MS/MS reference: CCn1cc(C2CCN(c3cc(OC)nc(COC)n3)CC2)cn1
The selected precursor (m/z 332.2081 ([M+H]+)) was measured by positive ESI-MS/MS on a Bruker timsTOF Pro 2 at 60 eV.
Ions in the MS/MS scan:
123.0925|100.0 [C7H11N2+],82.0295|51.1,80.0503|43.5 [C5H6N+],95.0611|42.0 [C5H7N2+],107.0610|39.0 [C6H7N2+],135.0923|38.5 [C8H11N2+],123.0564|32.8 [C6H7N2O+],93.0452|28.8 [C5H5N2+],109.0763|22.0 [C6H9N2+],121.0767|19.0 [C7H9N2+],82.0659|19.0 [C5H8N+],81.0455|17.6 [C4H5N2+],110.0606|16.1,121.0400|15.8 [C6H5N2O+],133.0770|14.4 [C8H9N2+],137.0715|13.5 [C7H9N2O+]
CCS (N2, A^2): 187.1
